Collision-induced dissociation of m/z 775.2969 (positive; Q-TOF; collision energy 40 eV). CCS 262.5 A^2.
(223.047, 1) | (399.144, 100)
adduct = [2M+Na]+
neutral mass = 376.1535
formula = C21H20N4O3
